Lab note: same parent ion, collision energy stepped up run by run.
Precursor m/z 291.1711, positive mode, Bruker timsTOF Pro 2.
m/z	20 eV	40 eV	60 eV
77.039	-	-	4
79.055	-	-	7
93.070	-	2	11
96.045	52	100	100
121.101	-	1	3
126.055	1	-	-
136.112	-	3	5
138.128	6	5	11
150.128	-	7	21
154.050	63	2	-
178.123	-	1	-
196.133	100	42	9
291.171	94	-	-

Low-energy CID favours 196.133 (C11H18NO2+), whereas high-energy CID favours 96.045 (C5H6NO+).
What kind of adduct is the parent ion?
[M+H]+
Suggest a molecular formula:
C16H22N2O3
Identify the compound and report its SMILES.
Cc1cnc(COCC(=O)N2CC3C4CCC(C4)C3C2)o1
Exam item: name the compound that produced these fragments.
1-{4-azatricyclo[5.2.1.0,2,6]decan-4-yl}-2-[(5-methyl-1,3-oxazol-2-yl)methoxy]ethan-1-one
